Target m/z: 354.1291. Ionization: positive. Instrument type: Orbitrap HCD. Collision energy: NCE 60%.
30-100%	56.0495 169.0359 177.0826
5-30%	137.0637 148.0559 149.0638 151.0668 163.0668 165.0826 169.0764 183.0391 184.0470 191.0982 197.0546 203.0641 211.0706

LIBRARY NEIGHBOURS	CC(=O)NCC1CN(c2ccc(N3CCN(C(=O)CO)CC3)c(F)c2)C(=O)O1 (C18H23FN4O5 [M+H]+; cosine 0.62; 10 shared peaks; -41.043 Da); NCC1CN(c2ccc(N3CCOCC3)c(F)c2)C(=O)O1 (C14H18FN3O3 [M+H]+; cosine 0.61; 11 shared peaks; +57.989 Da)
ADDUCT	[M+H]+
CANDIDATE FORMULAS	C12H23ClF3NO5 (+0.4 ppm), C18H24ClNO2S (+0.6 ppm), C16H20FN3O3S (+2.5 ppm), C10H22F3N3O5S (-4.0 ppm); 38 CHNOPSFCl formulas within 5 ppm
FORMULA	C16H20FN3O3S
PRECURSOR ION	C16H21FN3O3S+
RDBE	8
SMILES	CC(=O)NCC1CN(c2ccc(N3CCSCC3)c(F)c2)C(=O)O1
NAME	Sutezolid
